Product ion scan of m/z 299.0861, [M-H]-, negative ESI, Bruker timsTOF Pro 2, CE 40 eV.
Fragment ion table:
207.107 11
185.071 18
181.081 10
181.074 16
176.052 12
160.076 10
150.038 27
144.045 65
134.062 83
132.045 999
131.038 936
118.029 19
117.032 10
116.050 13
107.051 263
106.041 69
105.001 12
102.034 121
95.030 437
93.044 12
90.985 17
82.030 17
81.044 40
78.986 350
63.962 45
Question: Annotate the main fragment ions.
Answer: 132.045 C8H6NO-, 131.038 C8H5NO-, 95.030 C6H4F-
Question: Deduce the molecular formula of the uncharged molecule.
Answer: C13H17FN2O3S
Question: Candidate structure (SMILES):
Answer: O=C(CN1CCS(=O)(=O)CC1)NCc1ccccc1F
